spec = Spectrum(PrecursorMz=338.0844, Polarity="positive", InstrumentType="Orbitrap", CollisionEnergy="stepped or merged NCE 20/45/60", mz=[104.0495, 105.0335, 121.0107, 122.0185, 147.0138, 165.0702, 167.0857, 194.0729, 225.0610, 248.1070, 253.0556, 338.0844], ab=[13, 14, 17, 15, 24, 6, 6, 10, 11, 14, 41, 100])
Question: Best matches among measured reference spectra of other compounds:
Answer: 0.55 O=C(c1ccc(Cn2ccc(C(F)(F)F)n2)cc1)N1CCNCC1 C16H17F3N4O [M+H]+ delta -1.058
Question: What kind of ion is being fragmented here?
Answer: [M+H]+
Question: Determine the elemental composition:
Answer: C19H15NO3S
Question: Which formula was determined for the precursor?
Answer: C19H16NO3S+
Question: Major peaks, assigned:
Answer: 253.0556 C15H11NOS+; 225.0610 C14H11NS+; 147.0138 C8H5NS+
Question: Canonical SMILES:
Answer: O=C1OCCC1Sc1nc(-c2ccccc2)c(-c2ccccc2)o1
